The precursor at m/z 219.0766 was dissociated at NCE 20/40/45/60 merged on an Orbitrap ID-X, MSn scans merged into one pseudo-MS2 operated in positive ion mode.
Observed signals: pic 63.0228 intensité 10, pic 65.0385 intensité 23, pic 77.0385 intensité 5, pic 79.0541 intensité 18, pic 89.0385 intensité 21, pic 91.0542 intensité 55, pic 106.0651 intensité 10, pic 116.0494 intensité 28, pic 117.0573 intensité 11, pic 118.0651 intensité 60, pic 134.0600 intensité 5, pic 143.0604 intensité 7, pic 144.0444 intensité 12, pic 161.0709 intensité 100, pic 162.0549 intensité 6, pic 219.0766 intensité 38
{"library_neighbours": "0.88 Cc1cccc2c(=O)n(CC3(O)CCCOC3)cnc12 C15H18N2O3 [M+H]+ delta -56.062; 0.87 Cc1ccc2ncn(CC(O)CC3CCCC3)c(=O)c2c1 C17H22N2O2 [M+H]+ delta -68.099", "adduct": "[M+H]+", "neutral_mass": "218.0691", "candidate_formulas": "C11H10N2O3 (+0.8 ppm), C9H12F2N2S (+1.8 ppm), C8H11FN2O4 (-4.4 ppm), C7H14F3O2P (+4.5 ppm), C6H11ClN6O (+4.8 ppm); 7 CHNOPSFCl formulas within 5 ppm", "formula": "C11H10N2O3", "precursor_ion": "C11H11N2O3+", "groups": "carboxylic acid, benzene ring, pyrimidine", "smiles": "Cc1cccc2c(=O)n(CC(=O)O)cnc12"}
